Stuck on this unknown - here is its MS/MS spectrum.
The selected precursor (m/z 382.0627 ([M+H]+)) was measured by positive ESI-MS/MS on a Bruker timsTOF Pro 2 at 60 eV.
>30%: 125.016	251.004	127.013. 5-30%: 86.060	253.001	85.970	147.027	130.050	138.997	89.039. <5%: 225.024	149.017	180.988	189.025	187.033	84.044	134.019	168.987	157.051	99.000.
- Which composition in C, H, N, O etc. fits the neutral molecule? C16H16ClN3O4S
- Structure, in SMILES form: C(=O)(O)C1CN(C(=O)Nc2ncc(Cc3ccccc3Cl)s2)CCO1
